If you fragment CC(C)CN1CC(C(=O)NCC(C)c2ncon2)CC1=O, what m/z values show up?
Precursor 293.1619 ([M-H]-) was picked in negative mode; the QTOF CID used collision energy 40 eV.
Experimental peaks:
69.0091 62
108.0570 56
113.0358 100
166.0868 41
198.1253 64
208.1097 84
247.1565 91
293.1621 47
CCS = 177.6
